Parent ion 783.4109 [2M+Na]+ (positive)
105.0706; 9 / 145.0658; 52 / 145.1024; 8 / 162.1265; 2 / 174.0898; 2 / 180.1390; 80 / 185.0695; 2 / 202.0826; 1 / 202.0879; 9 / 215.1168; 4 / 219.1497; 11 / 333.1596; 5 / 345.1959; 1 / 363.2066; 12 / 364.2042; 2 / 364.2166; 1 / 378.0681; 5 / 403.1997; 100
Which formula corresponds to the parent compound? C23H28N2O3. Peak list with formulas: 403.1997 C23H28N2NaO3+; 180.1390 C11H18NO+; 145.0658 C10H9O+. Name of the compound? 2-[(2,3-dihydro-1H-inden-5-yl)formamido]-N-{3-hydroxy-2-[(4-methylphenyl)methyl]propyl}acetamide. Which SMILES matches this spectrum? Cc1ccc(CC(CO)CNC(=O)CNC(=O)c2ccc3c(c2)CCC3)cc1. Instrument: Bruker timsTOF Pro 2. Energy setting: 60 eV. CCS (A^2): 284.5.
